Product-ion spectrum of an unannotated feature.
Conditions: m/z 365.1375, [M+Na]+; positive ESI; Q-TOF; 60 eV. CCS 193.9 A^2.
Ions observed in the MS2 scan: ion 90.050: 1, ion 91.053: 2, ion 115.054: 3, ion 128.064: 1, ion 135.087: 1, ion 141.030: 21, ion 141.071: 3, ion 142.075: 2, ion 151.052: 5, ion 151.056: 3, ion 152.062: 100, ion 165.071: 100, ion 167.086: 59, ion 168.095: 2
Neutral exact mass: 342.1481
Q: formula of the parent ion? C21H18N4NaO+
Formula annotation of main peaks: 167.086 C13H11+, 165.071 C13H9+
What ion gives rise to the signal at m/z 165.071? C13H9+
Neutral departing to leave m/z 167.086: C8H7N4NaO
Which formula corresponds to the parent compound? C21H18N4O
In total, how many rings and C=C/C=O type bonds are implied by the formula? 15
Detected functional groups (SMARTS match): amide; benzene ring; imidazole; pyrimidine
Substance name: N-(diphenylmethyl)-N-methylimidazo[1,2-a]pyrimidine-2-carboxamide
Resolved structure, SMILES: CN(C(=O)c1cn2cccnc2n1)C(c1ccccc1)c1ccccc1
